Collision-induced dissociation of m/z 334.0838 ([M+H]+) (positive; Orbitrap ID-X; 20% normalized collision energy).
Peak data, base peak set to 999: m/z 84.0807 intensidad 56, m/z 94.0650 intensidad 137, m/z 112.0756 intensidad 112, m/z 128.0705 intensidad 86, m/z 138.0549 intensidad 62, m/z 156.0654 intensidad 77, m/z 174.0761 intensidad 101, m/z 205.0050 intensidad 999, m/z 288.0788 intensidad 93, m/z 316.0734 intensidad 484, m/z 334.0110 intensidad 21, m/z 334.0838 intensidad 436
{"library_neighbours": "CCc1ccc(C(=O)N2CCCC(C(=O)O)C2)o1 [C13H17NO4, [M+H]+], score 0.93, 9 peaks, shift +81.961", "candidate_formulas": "C14H18F2NO2PS (+0.4 ppm), C17H16ClNO4 (-0.8 ppm), C9H20ClN3O6S (+1.2 ppm), C18H11F4NO (-3.5 ppm); 39 CHNOPSFCl formulas within 5 ppm", "formula": "C17H16ClNO4", "fragments": "316.0734 C17H15ClNO3+, 205.0050 C11H6ClO2+, 94.0650 C6H8N+", "neutral_losses": "H2O (water) to 316.0734", "smiles": "O=C(O)C1CCCN(C(=O)c2ccc(-c3ccccc3Cl)o2)C1", "name": "1-[5-(2-chlorophenyl)furan-2-carbonyl]piperidine-3-carboxylic acid"}
